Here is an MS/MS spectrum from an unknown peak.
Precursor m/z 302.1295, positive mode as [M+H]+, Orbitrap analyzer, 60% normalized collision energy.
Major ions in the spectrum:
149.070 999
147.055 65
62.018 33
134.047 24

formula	C16H16FN3O2
smiles	O=C(Cc1cccc(F)c1)NC1CCc2n[nH]c(=O)cc2C1
